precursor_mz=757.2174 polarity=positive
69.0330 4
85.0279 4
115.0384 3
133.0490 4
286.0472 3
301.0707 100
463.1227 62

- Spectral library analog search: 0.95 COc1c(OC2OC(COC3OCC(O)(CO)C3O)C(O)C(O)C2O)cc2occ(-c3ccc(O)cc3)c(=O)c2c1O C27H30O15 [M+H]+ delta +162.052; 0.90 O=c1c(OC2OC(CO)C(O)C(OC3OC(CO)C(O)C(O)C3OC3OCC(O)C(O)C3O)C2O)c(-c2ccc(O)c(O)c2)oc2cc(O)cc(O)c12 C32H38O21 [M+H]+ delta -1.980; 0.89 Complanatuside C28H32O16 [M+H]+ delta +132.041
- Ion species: [M+H]+
- What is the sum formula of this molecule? C33H40O20
- Biosynthesis-based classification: Shikimates and Phenylpropanoids > Flavonoids
- What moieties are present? phenol, alcohol, methoxy, glycoside, benzene ring
- Enter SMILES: COc1cc(O)c2c(=O)c(OC3OC(CO)C(O)C(O)C3OC3OCC(O)(CO)C3O)c(-c3ccc(OC4OC(CO)C(O)C(O)C4O)cc3)oc2c1
- Which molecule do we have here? Complanatoside b
- Instrument: Orbitrap ID-X
- Energy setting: merged NCE 15/20/60
